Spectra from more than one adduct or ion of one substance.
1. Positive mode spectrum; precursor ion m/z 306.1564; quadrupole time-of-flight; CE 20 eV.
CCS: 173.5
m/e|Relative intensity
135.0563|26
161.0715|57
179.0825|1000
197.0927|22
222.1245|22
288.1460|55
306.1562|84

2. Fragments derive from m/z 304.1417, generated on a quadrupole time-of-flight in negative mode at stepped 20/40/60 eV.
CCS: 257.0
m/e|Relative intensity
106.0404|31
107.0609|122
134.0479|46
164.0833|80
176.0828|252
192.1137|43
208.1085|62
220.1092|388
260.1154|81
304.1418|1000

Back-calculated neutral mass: 305.1491 from 306.1564 as [M+H]+, 305.1490 from 304.1417 as [M-H]-.
formula	C14H19N5O3
fragments	from the [M-H]- precursor, 260.1154 C12H14N5O2-; 220.1092 C11H14N3O2-; 176.0828 C9H10N3O-; 164.0833 C8H10N3O-; 107.0609 C6H7N2-
smiles	n1c(C)noc1CN(C)C(=O)c1n[nH]c2c1CC(C)OC2C
